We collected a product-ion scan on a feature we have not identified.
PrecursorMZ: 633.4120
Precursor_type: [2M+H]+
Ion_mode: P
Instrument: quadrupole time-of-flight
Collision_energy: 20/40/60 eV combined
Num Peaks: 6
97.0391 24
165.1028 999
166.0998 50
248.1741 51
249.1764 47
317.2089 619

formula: C16H24N6O
smiles: n1ccn(C2CCCN(C(=O)c3cn(C)nc3C(C)(C)C)C2)n1
